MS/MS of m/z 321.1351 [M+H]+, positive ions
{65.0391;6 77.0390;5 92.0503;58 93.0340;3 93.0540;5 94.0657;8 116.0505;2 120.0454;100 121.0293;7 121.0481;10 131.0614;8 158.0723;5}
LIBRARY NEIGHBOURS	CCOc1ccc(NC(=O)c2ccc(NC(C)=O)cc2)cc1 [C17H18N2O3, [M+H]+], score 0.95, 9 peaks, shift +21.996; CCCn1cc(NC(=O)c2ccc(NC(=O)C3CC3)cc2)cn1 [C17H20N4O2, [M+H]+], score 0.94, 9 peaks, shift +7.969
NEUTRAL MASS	320.1273
FORMULA	C18H16N4O2
FRAGMENTS	120.0454 C7H6NO+; 94.0657 C6H8N+; 92.0503 C6H6N+
SMILES	CC(=O)Nc1ccc(C(=O)Nc2ccc(-c3cc[nH]n3)cc2)cc1
INSTRUMENT	Bruker timsTOF Pro 2
COLLISION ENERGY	60 eV
CCS	172.2
